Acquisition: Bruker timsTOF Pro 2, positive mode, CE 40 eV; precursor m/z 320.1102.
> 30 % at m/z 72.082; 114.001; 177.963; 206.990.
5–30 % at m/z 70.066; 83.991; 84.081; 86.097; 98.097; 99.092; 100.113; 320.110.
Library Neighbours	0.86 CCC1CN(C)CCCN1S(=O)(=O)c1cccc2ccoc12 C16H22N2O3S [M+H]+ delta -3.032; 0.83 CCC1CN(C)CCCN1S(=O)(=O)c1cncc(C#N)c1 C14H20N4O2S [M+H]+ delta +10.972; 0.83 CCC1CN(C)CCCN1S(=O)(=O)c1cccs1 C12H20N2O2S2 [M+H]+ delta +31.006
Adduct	[M+H]+
Formula	C12H21N3O3S2
Fragments	206.990 C5H7N2O3S2+; 177.963 C4H4NO3S2+; 114.001 C4H4NOS+; 83.991 C3H2NS+; 72.082 C4H10N+
Smiles	n1sc(S(=O)(=O)N2CCCN(C)CC2CC)cc1OC
